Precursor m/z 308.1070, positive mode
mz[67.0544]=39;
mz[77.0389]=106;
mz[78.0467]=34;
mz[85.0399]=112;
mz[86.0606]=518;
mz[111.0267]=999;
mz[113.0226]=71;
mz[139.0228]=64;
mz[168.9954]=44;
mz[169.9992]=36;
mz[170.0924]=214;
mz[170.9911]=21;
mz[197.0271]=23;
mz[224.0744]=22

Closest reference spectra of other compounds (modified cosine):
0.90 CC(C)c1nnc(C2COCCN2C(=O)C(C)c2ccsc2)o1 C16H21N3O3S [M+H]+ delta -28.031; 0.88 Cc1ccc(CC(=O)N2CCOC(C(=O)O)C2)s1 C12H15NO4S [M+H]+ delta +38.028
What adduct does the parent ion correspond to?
[M+H]+
Formulas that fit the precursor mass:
C14H17N3O3S (+2.2 ppm), C13H19ClFNO4 (+3.5 ppm), C17H13F4N (+4.3 ppm), C11H15F2N3O5 (+5.7 ppm); 45 CHNOPSFCl formulas within 10 ppm
Proposed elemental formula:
C14H17N3O3S
Interpreted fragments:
170.0924 C7H12N3O2+, 111.0267 C6H7S+, 86.0606 C4H8NO+
Anyone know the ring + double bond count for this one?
8
Which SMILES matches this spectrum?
Cc1nnc(C2COCCN2C(=O)C(C)c2cccs2)o1
State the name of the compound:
1-[3-(5-methyl-1,3,4-oxadiazol-2-yl)morpholin-4-yl]-2-(thiophen-2-yl)propan-1-one
Instrument:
Bruker timsTOF Pro 2
Energy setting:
20/40/60 eV combined
CCS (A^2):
167.1
